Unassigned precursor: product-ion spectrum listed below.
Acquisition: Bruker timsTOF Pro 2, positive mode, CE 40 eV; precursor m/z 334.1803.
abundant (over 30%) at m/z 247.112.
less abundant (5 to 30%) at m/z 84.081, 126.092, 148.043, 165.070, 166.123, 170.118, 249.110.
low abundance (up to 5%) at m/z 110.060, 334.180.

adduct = [M+H]+
neutral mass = 333.1722
fragments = 247.112 C10H19N2O3S+, 170.118 C9H16NO2+, 148.043 C5H10NO2S+, 126.092 C7H12NO+, 84.081 C5H10N+
diagnostic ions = 84.081 = tetrahydropyridinium (piperidine type)
formula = C14H27N3O4S
rdbe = 3
smiles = N1(CCCCC(=O)N2CCCC(S(N)(=O)=O)C2)CCOCC1
